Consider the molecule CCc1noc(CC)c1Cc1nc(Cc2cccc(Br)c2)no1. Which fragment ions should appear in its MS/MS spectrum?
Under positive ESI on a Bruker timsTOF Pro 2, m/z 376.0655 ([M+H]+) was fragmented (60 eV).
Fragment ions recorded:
[80.049:0.04(C5H6N+) 82.066:0.07(C5H8N+) 83.050:0.02 89.039:0.37(C7H5+) 90.047:0.72(C7H6+) 104.051:0.02(C7H6N+) 168.966:1.00(C7H6Br+)]
